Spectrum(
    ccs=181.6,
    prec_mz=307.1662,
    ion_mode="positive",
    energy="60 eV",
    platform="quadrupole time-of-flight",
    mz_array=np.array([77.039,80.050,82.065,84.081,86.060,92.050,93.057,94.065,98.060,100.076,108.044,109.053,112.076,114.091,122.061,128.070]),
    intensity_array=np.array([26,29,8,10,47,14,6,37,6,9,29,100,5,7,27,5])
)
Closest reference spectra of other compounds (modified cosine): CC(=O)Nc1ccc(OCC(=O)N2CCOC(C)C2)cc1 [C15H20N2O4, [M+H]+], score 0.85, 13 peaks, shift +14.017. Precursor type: [M+H]+. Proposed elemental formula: C16H22N2O4. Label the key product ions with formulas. 122.061 C7H8NO+; 109.053 C6H7NO+; 108.044 C6H6NO+; 94.065 C6H8N+; 92.050 C6H6N+; 86.060 C4H8NO+; 80.050 C5H6N+; 77.039 C6H5+. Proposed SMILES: CCC1CN(C(=O)COc2ccc(NC(C)=O)cc2)CCO1. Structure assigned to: N-{4-[2-(2-ethylmorpholin-4-yl)-2-oxoethoxy]phenyl}acetamide.
